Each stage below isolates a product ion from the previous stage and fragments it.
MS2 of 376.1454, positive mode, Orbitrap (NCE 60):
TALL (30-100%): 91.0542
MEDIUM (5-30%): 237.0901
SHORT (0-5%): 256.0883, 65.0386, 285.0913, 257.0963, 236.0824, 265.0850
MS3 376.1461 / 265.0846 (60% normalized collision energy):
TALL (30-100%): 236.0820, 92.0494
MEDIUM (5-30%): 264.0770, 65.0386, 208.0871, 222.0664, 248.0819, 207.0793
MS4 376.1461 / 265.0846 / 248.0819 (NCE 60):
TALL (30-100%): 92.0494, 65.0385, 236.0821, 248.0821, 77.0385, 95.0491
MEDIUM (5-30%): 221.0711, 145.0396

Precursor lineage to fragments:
C22H19FN3O2+, minus C7H8F gives C15H11N3O2+, minus HO gives C15H10N3O+
Adduct: [M+H]+
Formula: C22H18FN3O2
Smiles: Cc1cc(F)c(Nc2ncnc3cc(OCc4ccccc4)ccc23)cc1O
